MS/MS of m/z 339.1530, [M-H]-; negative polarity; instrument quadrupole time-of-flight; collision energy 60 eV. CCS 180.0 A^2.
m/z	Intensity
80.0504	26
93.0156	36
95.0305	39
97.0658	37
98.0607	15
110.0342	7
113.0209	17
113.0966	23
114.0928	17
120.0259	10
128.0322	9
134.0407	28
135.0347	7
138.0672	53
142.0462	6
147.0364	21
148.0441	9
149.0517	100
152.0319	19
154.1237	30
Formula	C17H22F2N2O3
Smiles	CC(C)(CC(=O)O)CC(=O)NC1CCN(c2ccc(F)cc2F)C1
